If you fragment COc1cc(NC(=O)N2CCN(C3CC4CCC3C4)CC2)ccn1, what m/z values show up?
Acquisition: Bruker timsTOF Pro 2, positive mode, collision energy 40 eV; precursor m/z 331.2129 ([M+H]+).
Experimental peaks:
strong (>30%): 151.051 [C7H7N2O2+] 181.171 [C11H21N2+]
medium (5-30%): 87.092 [C4H11N2+] 95.086 [C7H11+] 119.025 [C6H3N2O+]
weak (<5%): 136.028 [C6H4N2O2+]
